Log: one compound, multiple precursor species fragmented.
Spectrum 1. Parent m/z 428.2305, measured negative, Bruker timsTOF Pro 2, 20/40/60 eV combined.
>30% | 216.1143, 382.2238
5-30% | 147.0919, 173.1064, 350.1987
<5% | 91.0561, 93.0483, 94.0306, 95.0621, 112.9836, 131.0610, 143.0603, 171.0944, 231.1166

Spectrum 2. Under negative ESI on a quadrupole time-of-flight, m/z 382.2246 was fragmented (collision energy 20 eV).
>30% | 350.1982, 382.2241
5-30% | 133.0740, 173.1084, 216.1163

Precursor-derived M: 383.2323 from 428.2305 as [M+HCOO]-, 383.2319 from 382.2246 as [M-H]-.
{"formula": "C21H29N5O2", "fragments": "from the [M-H]- precursor, 350.1982 C20H24N5O-, 216.1163 C12H14N3O-, 173.1084 C11H13N2-", "smiles": "c1(C23CCC(C2)C3C(=O)NCc2cnn3c2CCCC3)ccnn1CCOC"}
